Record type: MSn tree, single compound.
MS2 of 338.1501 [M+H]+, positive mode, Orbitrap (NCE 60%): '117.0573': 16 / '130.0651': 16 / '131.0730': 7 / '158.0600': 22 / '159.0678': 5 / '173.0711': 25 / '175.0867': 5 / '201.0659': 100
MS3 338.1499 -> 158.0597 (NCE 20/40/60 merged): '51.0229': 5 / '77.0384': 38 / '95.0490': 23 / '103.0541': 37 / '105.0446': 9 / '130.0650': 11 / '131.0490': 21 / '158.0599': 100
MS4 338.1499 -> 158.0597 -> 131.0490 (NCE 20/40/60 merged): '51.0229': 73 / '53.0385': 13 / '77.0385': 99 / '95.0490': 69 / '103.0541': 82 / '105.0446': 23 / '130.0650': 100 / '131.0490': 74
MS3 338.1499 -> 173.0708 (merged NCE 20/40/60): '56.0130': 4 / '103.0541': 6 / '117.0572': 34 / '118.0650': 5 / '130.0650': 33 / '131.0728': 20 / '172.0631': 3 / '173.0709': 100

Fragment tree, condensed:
C19H20N3O3+ -(C9H12N2O2)-> C10H8NO+ -(CHN)-> C9H7O+
C19H20N3O3+ -(C9H11NO2)-> C10H9N2O+
1. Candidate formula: C19H19N3O3
2. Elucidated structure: CCOc1ccccc1NC(=O)NCc1ccc(-c2ccco2)nc1
